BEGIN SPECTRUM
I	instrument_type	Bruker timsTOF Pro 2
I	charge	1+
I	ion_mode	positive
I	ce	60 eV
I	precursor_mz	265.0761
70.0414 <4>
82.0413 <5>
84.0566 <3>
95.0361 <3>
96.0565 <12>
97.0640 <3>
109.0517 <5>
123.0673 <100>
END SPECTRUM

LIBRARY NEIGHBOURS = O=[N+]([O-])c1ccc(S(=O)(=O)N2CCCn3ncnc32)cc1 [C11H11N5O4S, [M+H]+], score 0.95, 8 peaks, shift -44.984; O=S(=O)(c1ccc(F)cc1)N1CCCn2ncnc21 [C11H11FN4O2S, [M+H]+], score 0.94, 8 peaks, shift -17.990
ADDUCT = [M+H]+
NEUTRAL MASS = 264.0681
FORMULA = C11H12N4O2S
FRAGMENTS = 123.0673 C5H7N4+; 109.0517 C4H5N4+; 96.0565 C4H6N3+; 82.0413 C3H4N3+; 70.0414 C2H4N3+
RDBE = 8
GROUPS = sulfonamide; benzene ring
SMILES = O=S(=O)(c1ccccc1)N1CCCn2ncnc21
